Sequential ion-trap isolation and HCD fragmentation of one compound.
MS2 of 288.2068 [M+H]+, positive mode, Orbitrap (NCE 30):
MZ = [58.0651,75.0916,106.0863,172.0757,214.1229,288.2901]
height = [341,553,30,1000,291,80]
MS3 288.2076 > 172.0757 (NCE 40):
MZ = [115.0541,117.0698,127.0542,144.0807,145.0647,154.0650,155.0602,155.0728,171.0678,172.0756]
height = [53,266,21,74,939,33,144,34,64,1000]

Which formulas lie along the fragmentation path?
C17H26N3O+ -(C6H16N2)-> C11H10NO+
Molecular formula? C17H25N3O. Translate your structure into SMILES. CC(C)Oc1ccc(-c2c[nH]cc2CN(C)CCN)cc1.
